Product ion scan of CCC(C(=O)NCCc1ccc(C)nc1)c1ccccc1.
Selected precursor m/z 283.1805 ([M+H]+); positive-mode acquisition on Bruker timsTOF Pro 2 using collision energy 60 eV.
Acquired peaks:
major (over 30%): 120.0816 [C8H10N+]
moderate (5 to 30%): 77.0401 [C6H5+], 91.0554 [C7H7+], 92.0509 [C6H6N+], 104.0504 [C7H6N+], 106.0661 [C7H8N+], 107.0741 [C7H9N+]
minor (up to 5%): 105.0579 [C7H7N+], 118.0657 [C8H8N+], 119.0736 [C8H9N+], 135.0926 [C8H11N2+]
Ion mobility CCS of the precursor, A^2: 161.6
